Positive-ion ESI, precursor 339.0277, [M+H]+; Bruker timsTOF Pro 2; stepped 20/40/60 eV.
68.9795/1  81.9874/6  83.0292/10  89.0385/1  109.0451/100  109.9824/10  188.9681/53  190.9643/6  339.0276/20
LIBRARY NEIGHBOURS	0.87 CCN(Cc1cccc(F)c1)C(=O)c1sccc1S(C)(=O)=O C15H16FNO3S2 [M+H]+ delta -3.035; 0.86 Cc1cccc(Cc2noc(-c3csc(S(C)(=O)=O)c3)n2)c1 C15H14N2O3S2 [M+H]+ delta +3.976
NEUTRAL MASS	338.0195
FORMULA	C14H11FN2O3S2
GROUPS	sulfone; benzene ring; thiophene; aryl fluoride
SMILES	c1sc(S(C)(=O)=O)cc1-c1nc(Cc2ccccc2F)no1
